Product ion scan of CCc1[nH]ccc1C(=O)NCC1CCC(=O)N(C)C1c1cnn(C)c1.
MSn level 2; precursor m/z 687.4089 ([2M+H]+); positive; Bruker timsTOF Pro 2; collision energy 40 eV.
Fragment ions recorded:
1) 122.0608(13) = C7H8NO+
2) 133.0765(5) = C8H9N2+
3) 194.1291(53) = C10H16N3O+
4) 206.1293(100) = C11H16N3O+
5) 223.1575(2) = C11H19N4O+
6) 315.1824(2) = C17H23N4O2+
7) 344.2091(18) = C18H26N5O2+
CCS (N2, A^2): 269.9
